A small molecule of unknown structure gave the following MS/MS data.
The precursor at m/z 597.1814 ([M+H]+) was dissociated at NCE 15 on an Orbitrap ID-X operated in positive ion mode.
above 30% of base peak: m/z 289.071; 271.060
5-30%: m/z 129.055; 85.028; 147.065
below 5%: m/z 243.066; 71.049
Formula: C27H32O15
Class: Phenylpropanoids and polyketides > Flavonoids > Flavonoid glycosides
Smiles: CC1OC(OCC2OC(Oc3cc(O)cc4c3C(=O)C(O)(Cc3ccc(O)cc3)O4)C(O)C(O)C2O)C(O)C(O)C1O
